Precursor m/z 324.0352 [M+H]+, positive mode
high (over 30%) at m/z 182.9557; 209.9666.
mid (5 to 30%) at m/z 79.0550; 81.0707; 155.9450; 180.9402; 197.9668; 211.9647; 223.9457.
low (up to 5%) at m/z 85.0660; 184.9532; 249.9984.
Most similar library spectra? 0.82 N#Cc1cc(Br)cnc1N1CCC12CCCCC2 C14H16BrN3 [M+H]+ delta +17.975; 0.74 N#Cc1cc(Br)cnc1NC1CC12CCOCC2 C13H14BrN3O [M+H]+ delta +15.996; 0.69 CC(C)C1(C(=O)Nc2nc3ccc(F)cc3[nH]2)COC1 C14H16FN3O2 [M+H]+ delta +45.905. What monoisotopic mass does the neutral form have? 323.0269. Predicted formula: C13H14BrN3O2. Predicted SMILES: N#Cc1cc(Br)cnc1NCC(CC(=O)O)C1CC1. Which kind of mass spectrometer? Bruker timsTOF Pro 2. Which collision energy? 40 eV. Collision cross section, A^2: 164.7.
